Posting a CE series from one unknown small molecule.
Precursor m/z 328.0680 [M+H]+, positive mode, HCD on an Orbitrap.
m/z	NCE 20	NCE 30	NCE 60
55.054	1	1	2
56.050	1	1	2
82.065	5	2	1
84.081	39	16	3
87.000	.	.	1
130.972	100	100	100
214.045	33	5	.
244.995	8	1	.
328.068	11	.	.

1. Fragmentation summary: 214.045 C10H13ClNS+; 130.972 C5H4ClS+; 84.081 C5H10N+
2. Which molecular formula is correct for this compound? C14H15ClFN3OS
3. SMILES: Fc1cnc(OC2CCN(Cc3ccc(Cl)s3)CC2)nc1
